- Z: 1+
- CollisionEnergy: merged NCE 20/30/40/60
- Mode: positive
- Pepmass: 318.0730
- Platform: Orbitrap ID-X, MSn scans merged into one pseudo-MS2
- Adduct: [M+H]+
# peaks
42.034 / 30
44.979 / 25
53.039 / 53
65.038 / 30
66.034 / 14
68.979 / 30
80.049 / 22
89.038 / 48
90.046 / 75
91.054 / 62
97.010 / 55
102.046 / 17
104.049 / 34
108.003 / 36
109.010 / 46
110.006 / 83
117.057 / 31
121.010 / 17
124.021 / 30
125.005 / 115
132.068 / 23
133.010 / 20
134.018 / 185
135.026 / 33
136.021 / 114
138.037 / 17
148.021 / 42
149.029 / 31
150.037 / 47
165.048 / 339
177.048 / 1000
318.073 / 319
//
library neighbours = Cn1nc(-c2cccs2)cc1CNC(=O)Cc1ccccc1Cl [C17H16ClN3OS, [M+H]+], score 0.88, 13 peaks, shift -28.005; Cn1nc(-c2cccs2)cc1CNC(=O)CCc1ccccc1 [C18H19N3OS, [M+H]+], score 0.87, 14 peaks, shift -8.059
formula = C15H15N3OS2
fragments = 177.048 C9H9N2S+; 165.048 C8H9N2S+; 125.005 C6H5OS+
rdbe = 10
smiles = c1sc(C(=O)NCc2cc(-c3cccs3)nn2C)cc1C
